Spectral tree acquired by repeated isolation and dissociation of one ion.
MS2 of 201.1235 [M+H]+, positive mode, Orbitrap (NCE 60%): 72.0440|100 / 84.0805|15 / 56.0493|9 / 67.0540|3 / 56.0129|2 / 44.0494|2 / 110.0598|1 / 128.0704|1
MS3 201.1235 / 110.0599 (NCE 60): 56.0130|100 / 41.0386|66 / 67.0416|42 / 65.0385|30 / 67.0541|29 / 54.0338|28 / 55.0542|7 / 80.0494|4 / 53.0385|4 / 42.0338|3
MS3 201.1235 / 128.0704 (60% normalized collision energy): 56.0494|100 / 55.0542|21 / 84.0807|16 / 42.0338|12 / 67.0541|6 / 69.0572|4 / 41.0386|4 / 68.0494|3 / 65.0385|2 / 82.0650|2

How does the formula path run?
C9H17N2O3+, minus C3H9NO2 gives C6H8NO+
C9H17N2O3+, minus C3H7NO gives C6H10NO2+
FORMULA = C9H16N2O3
SMILES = CN(C)C(=O)N1CCCC(C(=O)O)C1
